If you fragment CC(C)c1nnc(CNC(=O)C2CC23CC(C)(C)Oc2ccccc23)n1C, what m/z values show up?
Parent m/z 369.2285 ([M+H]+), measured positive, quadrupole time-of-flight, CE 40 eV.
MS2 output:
strong (>30%): 138.104 [C7H12N3+] 155.130 [C7H15N4+]
medium (5-30%): 126.104 [C6H12N3+] 131.050 [C9H7O+] 159.045 [C10H7O2+] 173.061 [C11H9O2+] 179.086 [C14H11+] 197.097 [C14H13O+]
